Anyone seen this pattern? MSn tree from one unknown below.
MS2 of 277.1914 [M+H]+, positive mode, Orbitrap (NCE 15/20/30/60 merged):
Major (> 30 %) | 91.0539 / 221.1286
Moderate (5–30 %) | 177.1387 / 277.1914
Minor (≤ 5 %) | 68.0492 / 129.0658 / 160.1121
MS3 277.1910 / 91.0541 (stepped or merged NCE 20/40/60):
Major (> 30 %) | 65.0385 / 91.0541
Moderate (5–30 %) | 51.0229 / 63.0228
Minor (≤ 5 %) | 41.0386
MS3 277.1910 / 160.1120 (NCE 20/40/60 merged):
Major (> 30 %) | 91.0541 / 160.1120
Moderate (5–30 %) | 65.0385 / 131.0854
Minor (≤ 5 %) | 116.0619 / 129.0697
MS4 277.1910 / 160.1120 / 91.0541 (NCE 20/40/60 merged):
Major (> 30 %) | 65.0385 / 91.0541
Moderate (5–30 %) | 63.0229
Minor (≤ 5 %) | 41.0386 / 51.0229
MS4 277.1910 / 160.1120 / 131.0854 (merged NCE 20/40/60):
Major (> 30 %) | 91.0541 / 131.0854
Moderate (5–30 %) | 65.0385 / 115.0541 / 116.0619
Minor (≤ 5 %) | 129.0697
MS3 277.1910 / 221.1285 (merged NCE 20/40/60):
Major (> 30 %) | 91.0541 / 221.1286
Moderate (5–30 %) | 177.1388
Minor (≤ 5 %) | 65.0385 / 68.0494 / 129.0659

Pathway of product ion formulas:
C16H25N2O2+, minus C9H18N2O2 gives C7H7+
C16H25N2O2+, minus C5H11NO2 gives C11H14N+, minus C4H7N gives C7H7+
C16H25N2O2+, minus C5H11NO2 gives C11H14N+, minus CH3N gives C10H11+
C16H25N2O2+, minus C4H8 gives C12H17N2O2+
{"formula": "C16H24N2O2", "smiles": "CC(C)(C)OC(=O)NC1CCN(Cc2ccccc2)C1"}
